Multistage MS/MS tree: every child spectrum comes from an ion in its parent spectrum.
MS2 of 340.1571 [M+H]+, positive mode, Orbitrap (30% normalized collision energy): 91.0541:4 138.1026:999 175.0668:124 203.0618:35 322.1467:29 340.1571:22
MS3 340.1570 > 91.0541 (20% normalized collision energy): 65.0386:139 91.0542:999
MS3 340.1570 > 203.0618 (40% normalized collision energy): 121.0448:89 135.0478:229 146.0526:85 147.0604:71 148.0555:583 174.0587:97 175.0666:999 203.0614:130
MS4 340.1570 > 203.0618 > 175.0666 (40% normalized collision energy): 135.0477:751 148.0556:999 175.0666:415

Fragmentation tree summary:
C18H19FN5O+ -(C7H11N3)-> C11H8FN2O+ -(CO)-> C10H8FN2+
{"formula": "C18H18FN5O", "smiles": "O=C(Cc1ccn(-c2ccc(F)cc2)n1)Nc1cc2n(n1)CCCC2"}
